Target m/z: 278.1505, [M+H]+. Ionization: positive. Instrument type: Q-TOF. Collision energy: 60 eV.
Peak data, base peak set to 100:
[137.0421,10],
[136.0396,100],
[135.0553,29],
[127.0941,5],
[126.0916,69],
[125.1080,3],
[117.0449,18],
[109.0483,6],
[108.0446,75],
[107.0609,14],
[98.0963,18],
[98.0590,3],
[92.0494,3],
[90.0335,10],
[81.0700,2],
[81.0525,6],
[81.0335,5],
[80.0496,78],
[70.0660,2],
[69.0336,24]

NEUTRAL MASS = 277.1426
PRECURSOR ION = C14H20N3O3+
FRAGMENTS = 136.0396 C7H6NO2+, 108.0446 C6H6NO+, 80.0496 C5H6N+
FORMULA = C14H19N3O3
RDBE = 7
GROUPS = amide, lactam, pyridine
SMILES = Cc1ccc(C(=O)NC(C)CN2CCCC2=O)c(=O)[nH]1
